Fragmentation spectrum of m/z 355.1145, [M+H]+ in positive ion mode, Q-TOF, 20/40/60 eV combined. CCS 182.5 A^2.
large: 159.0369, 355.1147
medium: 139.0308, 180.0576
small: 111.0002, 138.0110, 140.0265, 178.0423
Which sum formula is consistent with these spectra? C16H17ClF2N4O. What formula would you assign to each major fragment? 180.0576 C10H11ClN+, 139.0308 C8H8Cl+, 138.0110 C7H5ClN+. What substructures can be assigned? amide; aniline nitrogen; benzene ring; pyrrolidine; pyrazole; aryl chloride. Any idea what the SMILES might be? c1(Cl)ccc(N2CCC(NC(=O)c3cn(C)nc3C(F)F)C2)cc1.
